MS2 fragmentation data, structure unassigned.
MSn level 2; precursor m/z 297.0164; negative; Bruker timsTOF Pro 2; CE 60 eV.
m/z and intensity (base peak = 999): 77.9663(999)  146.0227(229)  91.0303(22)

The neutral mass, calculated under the [M-H]- assumption, is 297.0164 + 1.0073 = 298.0237 Da.
Taking C9H9F3N2O4S from the 77 candidates at 10 ppm (+0.6 ppm error, RDBE 5).
Which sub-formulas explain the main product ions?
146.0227 C6H3F3N-, loss of C3H5NO4S
77.9663 NO2S-, loss of C9H8F3NO2
Structure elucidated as O=C(O)CCNS(=O)(=O)c1cccnc1C(F)(F)F; its formula is C9H9F3N2O4S.
